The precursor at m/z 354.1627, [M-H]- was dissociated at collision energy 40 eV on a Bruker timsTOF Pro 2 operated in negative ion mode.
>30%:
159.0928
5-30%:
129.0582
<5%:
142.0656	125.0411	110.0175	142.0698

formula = C20H22FN3O2
fragments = 159.0928 C10H11N2-; 142.0656 C10H8N-; 129.0582 C9H7N-
groups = methoxy, urea, benzene ring, indole, aryl fluoride
name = 1-[1-(3-fluoro-4-methoxyphenyl)ethyl]-3-[2-(1H-indol-3-yl)ethyl]urea
smiles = COc1ccc(C(C)NC(=O)NCCc2c[nH]c3ccccc23)cc1F
